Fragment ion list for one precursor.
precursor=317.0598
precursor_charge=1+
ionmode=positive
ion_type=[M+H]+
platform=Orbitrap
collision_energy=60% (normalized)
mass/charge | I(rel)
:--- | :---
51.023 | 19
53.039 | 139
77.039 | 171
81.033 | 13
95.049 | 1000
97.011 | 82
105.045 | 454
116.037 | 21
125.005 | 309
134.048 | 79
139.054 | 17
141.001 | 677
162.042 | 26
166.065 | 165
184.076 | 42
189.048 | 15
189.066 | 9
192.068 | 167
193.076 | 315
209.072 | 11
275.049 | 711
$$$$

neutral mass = 316.0518
precursor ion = C15H13N2O4S+
diagnostic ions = 77.039 = phenyl
formula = C15H12N2O4S
rdbe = 11
groups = ester; methoxy; benzene ring; pyridine
smiles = COC(=O)c1ccc2c(ccn2S(=O)(=O)c2ccccc2)n1
